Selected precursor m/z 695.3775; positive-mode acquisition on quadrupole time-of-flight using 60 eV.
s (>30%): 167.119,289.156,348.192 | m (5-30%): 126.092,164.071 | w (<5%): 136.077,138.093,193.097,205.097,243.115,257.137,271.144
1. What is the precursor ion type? [2M+H]+
2. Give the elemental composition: C18H25N3O4
3. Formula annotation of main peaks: 348.192 C18H26N3O4+, 289.156 C16H21N2O3+, 167.119 C9H15N2O+, 164.071 C9H10NO2+, 126.092 C7H12NO+
4. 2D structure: CNC(=O)C12CCOCC1CN(C(=O)c1cc(O)nc(C(C)C)c1)C2
